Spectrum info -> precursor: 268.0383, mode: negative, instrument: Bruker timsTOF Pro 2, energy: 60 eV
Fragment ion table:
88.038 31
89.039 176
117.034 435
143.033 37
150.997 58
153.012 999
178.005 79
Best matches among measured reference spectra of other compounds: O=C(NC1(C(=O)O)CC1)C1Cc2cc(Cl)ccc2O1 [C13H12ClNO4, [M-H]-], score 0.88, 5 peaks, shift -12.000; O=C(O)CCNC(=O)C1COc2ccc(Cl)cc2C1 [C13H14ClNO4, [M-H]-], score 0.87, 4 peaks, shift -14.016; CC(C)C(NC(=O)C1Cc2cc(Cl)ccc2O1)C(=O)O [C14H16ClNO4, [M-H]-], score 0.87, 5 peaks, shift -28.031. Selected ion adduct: [M-H]-. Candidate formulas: C12H12ClNO4 (+0.3 ppm), C9H14F2NO2PS (+1.8 ppm), C8H13F2N3OS2 (-4.6 ppm), C10H17ClFNS2 (-7.1 ppm); 32 CHNOPSFCl formulas within 10 ppm. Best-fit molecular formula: C12H12ClNO4. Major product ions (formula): 153.012 C8H6ClO-, 117.034 C8H5O-, 89.039 C7H5-. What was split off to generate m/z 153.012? C4H5NO3. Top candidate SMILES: C(=O)(NCCC(=O)O)C1Cc2cc(Cl)ccc2O1.
